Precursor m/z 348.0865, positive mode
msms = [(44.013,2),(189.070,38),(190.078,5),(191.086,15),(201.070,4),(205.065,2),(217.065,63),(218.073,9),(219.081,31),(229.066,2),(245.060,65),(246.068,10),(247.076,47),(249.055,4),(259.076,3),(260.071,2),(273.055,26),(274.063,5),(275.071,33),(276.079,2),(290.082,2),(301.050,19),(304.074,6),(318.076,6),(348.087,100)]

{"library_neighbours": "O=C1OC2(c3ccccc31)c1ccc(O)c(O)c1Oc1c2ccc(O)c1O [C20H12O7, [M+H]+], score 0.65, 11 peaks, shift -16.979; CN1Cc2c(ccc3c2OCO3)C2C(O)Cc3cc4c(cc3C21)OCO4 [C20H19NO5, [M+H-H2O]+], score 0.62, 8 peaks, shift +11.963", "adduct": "[M+H]+", "formula": "C20H13NO5", "fragments": "301.050 C19H9O4+, 275.071 C18H11O3+, 273.055 C18H9O3+, 247.076 C17H11O2+, 246.068 C17H10O2+, 245.060 C17H9O2+, 219.081 C16H11O+, 217.065 C16H9O+", "name": "Helioxanthin derivative 5-4-2", "smiles": "O=C1NCc2c1cc1ccc3c(c1c2-c1ccc2c(c1)OCO2)OCO3", "instrument": "Orbitrap ID-X", "collision_energy": "NCE 20/45/60 merged"}
